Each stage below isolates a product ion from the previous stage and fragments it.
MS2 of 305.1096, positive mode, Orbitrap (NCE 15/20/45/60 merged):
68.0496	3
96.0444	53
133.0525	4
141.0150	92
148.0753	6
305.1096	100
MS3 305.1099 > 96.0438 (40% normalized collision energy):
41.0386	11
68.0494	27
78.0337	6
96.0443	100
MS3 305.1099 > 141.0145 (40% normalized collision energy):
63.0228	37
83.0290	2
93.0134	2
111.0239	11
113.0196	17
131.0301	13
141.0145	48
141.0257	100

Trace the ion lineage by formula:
C16H15F2N2O2+ -(C11H9F2NO)-> C5H6NO+
C16H15F2N2O2+ -(C9H12N2O)-> C7H3F2O+
1. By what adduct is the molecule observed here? [M+H]+
2. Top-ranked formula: C16H14F2N2O2
3. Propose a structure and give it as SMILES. O=C(c1c(F)cccc1F)N1CC(COc2cccnc2)C1
